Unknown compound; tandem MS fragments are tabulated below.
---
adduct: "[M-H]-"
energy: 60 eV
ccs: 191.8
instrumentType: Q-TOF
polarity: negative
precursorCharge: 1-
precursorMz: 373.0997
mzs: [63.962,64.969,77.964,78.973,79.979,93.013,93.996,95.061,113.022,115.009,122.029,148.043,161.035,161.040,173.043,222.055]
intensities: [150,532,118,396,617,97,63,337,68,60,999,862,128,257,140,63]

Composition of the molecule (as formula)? C16H23ClN2O4S. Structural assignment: CCCS(=O)(=O)NC1CCN(Cc2c(Cl)cccc2C(=O)O)CC1.
